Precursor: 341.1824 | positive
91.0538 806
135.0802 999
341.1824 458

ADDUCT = [M+Na]+
FORMULA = C18H26N2O3
PRECURSOR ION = C18H26N2NaO3+
FRAGMENTS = 135.0802 C9H11O+, 91.0538 C7H7+
GROUPS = amide, lactam, benzene ring
SMILES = CCOc1ccccc1CNC(=O)CN1CCCCCCC1=O
INSTRUMENT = Orbitrap ID-X
COLLISION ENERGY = NCE 45%
